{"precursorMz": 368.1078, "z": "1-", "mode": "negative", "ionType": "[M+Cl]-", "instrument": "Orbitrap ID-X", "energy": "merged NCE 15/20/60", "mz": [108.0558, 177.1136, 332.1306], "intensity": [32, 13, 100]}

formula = C16H17F2N5O
smiles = Cc1ccc(N2CCN(C(=O)Nc3cc(F)cc(F)c3)CC2)nn1
name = N-(3,5-difluorophenyl)-4-(6-methylpyridazin-3-yl)piperazine-1-carboxamide
